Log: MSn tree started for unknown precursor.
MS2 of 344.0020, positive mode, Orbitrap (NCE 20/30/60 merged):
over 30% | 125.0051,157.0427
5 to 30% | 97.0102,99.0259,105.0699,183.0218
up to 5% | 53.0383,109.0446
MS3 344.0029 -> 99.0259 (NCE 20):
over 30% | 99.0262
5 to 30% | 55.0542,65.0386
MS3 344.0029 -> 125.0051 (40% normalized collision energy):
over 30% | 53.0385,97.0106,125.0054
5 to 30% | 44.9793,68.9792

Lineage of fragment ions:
C13H12Cl2N3O2S+ -(C8H5Cl2N3O2)-> C5H7S+
C13H12Cl2N3O2S+ -(C7H7Cl2N3O)-> C6H5OS+
Which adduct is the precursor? [M+H]+. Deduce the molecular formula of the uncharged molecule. C13H11Cl2N3O2S. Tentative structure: Cc1ccsc1C(=O)NNC(=O)Nc1ccc(Cl)c(Cl)c1.
